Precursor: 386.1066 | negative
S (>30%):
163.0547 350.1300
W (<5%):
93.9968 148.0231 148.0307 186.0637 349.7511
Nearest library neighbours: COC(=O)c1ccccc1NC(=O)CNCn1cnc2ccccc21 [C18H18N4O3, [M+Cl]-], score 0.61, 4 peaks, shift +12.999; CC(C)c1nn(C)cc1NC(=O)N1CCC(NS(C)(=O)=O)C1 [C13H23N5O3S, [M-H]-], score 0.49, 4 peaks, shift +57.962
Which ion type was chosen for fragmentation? [M+Cl]-
Candidate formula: C15H21N5O3S
Assign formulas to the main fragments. 350.1300 C15H20N5O3S-, 163.0547 C5H11N2O2S-
What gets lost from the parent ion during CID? ClH (hydrogen chloride) to 350.1300
Structure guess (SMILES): CS(=O)(=O)NC1CCN(C(=O)NCCc2cn3ccccc3n2)C1
Which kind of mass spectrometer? Bruker timsTOF Pro 2
Which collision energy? 20/40/60 eV combined
Collision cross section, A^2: 186.6
